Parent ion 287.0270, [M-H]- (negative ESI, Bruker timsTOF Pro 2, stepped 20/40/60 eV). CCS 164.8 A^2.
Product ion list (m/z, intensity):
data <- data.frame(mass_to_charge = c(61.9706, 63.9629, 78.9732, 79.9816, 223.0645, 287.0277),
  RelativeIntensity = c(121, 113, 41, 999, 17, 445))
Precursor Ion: C11H12ClN2O3S-
Fragments: 79.9816 H2NO2S-; 63.9629 O2S-; 61.9706 NOS-
Formula: C11H13ClN2O3S
Rdbe: 6
Name: 1-(4-chlorobenzoyl)pyrrolidine-3-sulfonamide
Smiles: NS(=O)(=O)C1CCN(C(=O)c2ccc(Cl)cc2)C1
